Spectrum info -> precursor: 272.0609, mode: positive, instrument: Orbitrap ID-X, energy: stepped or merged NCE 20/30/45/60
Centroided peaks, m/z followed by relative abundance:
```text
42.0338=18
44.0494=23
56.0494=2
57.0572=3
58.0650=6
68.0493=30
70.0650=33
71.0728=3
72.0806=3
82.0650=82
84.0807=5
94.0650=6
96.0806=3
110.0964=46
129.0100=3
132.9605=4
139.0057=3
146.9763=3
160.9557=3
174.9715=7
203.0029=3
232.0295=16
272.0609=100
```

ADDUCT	[M+H]+
FORMULA	C13H15Cl2NO
RDBE	6
CLASS	Benzene and substituted derivatives / Halobenzenes
SMILES	C#CCN(C)CCCOc1ccc(Cl)cc1Cl
NAME	Clorgiline
